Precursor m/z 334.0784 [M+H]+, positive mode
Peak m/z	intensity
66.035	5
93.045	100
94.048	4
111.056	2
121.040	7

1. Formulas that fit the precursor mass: C8H14F3N5O4S (-2.2 ppm), C16H16ClN3OS (+2.6 ppm), C18H14ClF2NO (-6.2 ppm), C9H13ClFN9S (+7.2 ppm); 82 CHNOPSFCl formulas within 10 ppm
2. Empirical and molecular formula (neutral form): C16H16ClN3OS
3. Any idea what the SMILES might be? Cc1cnc(C(=O)N2CC(C)CSc3ccc(Cl)cc32)cn1
4. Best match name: 7-chloro-3-methyl-5-(5-methylpyrazine-2-carbonyl)-2,3,4,5-tetrahydro-1,5-benzothiazepine
5. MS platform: Bruker timsTOF Pro 2
6. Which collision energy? 40 eV
7. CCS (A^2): 173.2
